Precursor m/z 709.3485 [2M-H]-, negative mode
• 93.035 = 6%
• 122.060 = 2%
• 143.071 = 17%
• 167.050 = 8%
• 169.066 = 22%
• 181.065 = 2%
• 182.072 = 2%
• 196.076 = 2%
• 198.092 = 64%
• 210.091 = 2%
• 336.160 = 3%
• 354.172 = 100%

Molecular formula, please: C21H25NO4. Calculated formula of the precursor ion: C42H49N2O8-. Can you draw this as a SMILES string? O=C(O)C(CNCc1cccc(Oc2ccccc2)c1)C1CCOCC1. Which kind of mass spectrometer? Bruker timsTOF Pro 2. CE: 60 eV. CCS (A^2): 267.5.
